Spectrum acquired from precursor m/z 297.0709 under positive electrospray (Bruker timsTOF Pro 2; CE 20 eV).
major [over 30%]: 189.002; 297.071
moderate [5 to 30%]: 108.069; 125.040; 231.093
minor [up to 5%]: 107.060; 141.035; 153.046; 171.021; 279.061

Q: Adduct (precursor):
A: [M+H]+
Q: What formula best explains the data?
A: C13H13FN2O3S
Q: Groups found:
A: methoxy, sulfonamide, benzene ring, pyridine, aryl fluoride
Q: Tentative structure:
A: COc1cc(S(=O)(=O)Nc2ncccc2C)ccc1F
Q: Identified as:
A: 4-fluoro-3-methoxy-N-(3-methylpyridin-2-yl)benzene-1-sulfonamide
